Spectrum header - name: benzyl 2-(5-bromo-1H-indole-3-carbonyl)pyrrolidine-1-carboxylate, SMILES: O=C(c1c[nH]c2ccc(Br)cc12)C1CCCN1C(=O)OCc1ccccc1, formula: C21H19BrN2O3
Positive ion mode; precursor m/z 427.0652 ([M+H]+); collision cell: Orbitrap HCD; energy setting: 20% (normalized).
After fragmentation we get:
| m/z | rel. int. |
|---|---|
| 70.065 | 100 |
| 91.054 | 43 |
| 114.054 | 9 |
| 160.111 | 10 |
| 286.022 | 9 |
| 365.064 | 6 |
| 383.075 | 15 |
